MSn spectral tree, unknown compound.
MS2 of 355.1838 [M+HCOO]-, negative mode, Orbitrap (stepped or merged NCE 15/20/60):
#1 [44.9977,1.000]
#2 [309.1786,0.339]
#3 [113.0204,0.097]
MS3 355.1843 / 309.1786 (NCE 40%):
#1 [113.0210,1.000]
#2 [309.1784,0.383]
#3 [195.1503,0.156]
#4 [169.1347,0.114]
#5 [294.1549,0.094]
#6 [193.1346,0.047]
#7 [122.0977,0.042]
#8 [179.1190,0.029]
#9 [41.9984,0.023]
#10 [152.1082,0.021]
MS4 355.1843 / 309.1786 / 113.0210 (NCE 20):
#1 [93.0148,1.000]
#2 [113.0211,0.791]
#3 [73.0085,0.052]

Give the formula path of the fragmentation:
C18H25F2N2O3-, minus CH2O2 gives C17H23F2N2O-, minus C11H20N2O gives C6H3F2-
Question: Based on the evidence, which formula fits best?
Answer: C17H24F2N2O
Question: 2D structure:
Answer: CC(NC(=O)C(N)CC1CCCCC1)c1ccc(F)c(F)c1
Question: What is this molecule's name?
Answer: 2-amino-3-cyclohexyl-N-[1-(3,4-difluorophenyl)ethyl]propanamide
